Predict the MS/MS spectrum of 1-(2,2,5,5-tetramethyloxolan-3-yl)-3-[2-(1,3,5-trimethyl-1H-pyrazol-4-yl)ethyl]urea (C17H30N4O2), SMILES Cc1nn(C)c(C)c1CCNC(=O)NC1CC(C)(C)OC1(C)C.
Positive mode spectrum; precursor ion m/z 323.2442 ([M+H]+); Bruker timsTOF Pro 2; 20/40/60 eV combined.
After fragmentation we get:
80.051=2 [C5H6N+] 81.058=2 [C5H7N+] 82.067=2 [C5H8N+] 86.097=3 [C5H12N+] 88.077=2 [C4H10NO+] 109.102=12 [C8H13+] 122.085=3 [C7H10N2+] 126.129=13 [C8H16N+] 137.108=100 [C8H13N2+] 154.135=5 [C8H16N3+] 180.114=50 [C9H14N3O+] 197.140=23 [C9H17N4O+] 249.172=8 [C13H21N4O+] 267.182=4 [C13H23N4O2+] 305.234=21 [C17H29N4O+] 323.245=86 [C17H31N4O2+]
CCS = 181.0
